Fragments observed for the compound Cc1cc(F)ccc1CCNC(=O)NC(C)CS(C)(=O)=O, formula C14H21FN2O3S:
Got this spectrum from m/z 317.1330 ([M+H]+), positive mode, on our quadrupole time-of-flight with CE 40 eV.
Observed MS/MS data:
S (30-100%): 138.059 [C4H12NO2S+],121.032 [C4H9O2S+]
M (5-30%): 137.076 [C9H10F+],95.016 [C2H7O2S+],140.055
W (0-5%): 117.069 [C9H9+],65.006 [CH5OS+],115.054 [C9H7+],123.028
Ion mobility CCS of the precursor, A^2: 162.2
